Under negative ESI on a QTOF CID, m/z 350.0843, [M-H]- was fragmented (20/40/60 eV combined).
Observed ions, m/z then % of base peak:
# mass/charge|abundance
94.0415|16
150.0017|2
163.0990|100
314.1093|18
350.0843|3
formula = C15H18ClN5OS
fragments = 314.1093 C15H16N5OS-; 163.0990 C8H11N4-; 94.0415 C4H4N3-
neutral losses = ClH (hydrogen chloride) to 314.1093
smiles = O=C(NCCc1ccc(Cl)s1)N1CCN(c2cnccn2)CC1
name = N-[2-(5-chlorothiophen-2-yl)ethyl]-4-(pyrazin-2-yl)piperazine-1-carboxamide
